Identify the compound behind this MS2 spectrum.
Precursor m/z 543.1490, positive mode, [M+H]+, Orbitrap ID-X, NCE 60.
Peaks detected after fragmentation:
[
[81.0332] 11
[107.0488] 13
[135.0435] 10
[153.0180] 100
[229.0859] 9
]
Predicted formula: C27H26O12
Which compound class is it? Phenylpropanoids and polyketides / Stilbenes
Give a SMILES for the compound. O=C(OCC1OC(Oc2ccc(C=Cc3cc(O)cc(O)c3)cc2)C(O)C(O)C1O)c1cc(O)c(O)c(O)c1
Assigned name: Resveratrol 4'-(6-galloylglucoside)
